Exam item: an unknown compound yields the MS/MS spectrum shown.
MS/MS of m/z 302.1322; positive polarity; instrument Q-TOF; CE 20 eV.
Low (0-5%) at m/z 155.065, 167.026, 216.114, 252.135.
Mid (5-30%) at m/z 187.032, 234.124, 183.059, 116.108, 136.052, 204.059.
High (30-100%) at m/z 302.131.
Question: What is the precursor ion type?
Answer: [M+H]+
Question: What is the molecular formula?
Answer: C13H17F2N3O3
Question: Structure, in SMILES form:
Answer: CC1(C)OCCC1NC(=O)Nc1ccc(OC(F)F)nc1
